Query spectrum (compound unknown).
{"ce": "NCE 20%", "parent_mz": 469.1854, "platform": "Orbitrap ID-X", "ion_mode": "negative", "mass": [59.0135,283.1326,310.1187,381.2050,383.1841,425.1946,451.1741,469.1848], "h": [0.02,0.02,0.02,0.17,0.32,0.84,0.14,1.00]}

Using [M-H]-, the arithmetic 469.1854 + 1.0073 gives 470.1927 Da for M.
Candidates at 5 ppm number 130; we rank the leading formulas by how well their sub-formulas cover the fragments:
C12H33ClFN8O6P -1.4 ppm, 100%
C20H31FN6O2S2 -1.5 ppm, 100%
C26H30O8 -3.0 ppm, 100%
Fragment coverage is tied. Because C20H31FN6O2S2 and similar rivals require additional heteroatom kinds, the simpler C26H30O8 is chosen (-3.0 ppm; RDBE 12).
Assign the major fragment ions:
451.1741 C26H27O7-, loss of water (H2O)
425.1946 C25H29O6-, loss of carbon dioxide (CO2)
383.1841 C23H27O5-, loss of C3H2O3
381.2050 C24H29O4-, loss of C2O4
Which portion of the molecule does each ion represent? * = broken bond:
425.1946 *c1c(O)cc2c(c1CCCCC)Oc1cc(O)cc(CC(=O)CCCCC)c1C(=O)O2
The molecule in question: Physodic acid (C26H30O8), SMILES CCCCCC(=O)Cc1cc(O)cc2c1C(=O)Oc1cc(O)c(C(=O)O)c(CCCCC)c1O2.
How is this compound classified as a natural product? Polyketides > Aromatic polyketides > Depsidones
